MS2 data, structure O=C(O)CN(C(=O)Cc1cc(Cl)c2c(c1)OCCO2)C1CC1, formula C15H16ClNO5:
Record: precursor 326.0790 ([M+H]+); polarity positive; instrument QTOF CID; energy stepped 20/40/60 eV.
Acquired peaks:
**major (30-100%)** 116.0711 [C5H10NO2+] / 183.0218
**moderate (5-30%)** 91.0548 [C7H7+] / 155.0270 [C8H8ClO+] / 157.0061 [C7H6ClO2+] / 165.0112 [C9H6ClO+]
**minor (0-5%)** 70.0657 [C4H8N+] / 75.0232 [C6H3+] / 111.0002 [C6H4Cl+] / 138.9961 [C7H4ClO+] / 326.0796 [C15H17ClNO5+]
